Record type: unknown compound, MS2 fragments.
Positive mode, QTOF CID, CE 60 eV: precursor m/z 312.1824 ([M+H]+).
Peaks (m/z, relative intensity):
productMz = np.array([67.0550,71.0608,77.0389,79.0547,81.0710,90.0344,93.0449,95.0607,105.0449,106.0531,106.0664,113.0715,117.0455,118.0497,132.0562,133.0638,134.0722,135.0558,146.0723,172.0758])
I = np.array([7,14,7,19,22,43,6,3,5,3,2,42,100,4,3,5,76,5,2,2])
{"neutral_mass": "311.1746", "fragments": "134.0722 C7H8N3+, 117.0455 C7H5N2+, 113.0715 C5H9N2O+, 90.0344 C6H4N+, 81.0710 C6H9+", "formula": "C17H21N5O", "rdbe": "10", "groups": "nitrile; pyridine", "smiles": "CCc1nnc(CC2CCC(Nc3ccc(C#N)c(C)n3)C2)o1"}
